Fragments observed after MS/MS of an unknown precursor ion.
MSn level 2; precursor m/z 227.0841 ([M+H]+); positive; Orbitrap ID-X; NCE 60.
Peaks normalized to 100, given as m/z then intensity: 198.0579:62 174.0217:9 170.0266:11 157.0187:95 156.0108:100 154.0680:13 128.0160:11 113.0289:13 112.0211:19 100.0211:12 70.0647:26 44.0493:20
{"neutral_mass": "226.0776", "formula": "C10H14N2O2S", "smiles": "c1(C)nc(C2CCCNC2)sc1C(=O)O"}
